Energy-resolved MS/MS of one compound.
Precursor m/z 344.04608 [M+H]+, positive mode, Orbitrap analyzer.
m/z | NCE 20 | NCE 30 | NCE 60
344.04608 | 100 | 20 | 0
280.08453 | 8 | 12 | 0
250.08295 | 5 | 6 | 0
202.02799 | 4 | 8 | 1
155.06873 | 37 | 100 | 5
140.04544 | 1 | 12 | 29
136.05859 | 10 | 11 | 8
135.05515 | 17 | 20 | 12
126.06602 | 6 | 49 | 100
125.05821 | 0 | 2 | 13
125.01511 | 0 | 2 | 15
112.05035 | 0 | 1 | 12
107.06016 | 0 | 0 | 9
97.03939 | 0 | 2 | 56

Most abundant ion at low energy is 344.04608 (C13H15ClN3O4S+); at high energy it is 126.06602 (C5H8N3O+).
FRAGMENTS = 155.06873 C6H9N3O2+; 140.04544 C5H6N3O2+; 126.06602 C5H8N3O+; 125.05821 C5H7N3O+; 125.01511 C7H6Cl+; 112.05035 C4H6N3O+; 97.03939 C4H5N2O+
FORMULA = C13H14ClN3O4S
SMILES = COc1ncc(NS(=O)(=O)Cc2cccc(Cl)c2)c(OC)n1
